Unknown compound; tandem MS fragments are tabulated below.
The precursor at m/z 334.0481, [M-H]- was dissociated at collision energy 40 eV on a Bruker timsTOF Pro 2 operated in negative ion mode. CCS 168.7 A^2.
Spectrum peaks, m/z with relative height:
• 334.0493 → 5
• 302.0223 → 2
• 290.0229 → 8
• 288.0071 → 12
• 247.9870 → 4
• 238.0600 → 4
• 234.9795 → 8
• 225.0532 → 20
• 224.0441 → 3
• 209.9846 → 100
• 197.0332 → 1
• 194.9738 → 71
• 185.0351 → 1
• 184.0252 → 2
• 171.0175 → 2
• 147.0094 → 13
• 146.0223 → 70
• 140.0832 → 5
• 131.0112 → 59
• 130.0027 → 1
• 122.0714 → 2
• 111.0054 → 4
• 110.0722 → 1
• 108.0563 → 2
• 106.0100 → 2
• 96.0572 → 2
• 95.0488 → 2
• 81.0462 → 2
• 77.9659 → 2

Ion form [M-H]-; neutral M computed as 334.0481 + 1.0073 = 335.0554.
95 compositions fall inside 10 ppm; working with C12H12F3N3O3S (+0.7 ppm; RDBE 7).
Top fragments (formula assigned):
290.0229 C10H7F3N3O2S-, loss of C2H4O
288.0071 C10H5F3N3O2S-, loss of C2H6O
209.9846 C6H3F3NO2S-, loss of C6H8N2O
194.9738 C6H2F3O2S-, loss of C6H9N3O
131.0112 C6H2F3-, loss of C6H9N3O3S
Compound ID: 3,4,5-trifluoro-N-[1-(2-hydroxyethyl)-5-methyl-1H-pyrazol-3-yl]benzene-1-sulfonamide; molecular formula C12H12F3N3O3S; SMILES Cc1cc(NS(=O)(=O)c2cc(F)c(F)c(F)c2)nn1CCO
